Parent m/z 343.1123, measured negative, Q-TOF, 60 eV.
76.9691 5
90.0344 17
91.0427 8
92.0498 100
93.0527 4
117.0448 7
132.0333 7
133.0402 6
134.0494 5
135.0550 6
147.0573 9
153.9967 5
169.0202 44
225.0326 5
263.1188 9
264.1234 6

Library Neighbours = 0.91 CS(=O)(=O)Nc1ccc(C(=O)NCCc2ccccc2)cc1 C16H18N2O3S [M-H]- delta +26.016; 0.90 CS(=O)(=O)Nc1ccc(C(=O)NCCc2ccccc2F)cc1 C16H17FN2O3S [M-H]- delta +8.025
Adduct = [M-H]-
Neutral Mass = 344.1195
Formula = C18H20N2O3S
Groups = amide; aniline nitrogen; sulfonamide; benzene ring
Smiles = CS(=O)(=O)Nc1ccc(C(=O)NCC2(c3ccccc3)CC2)cc1
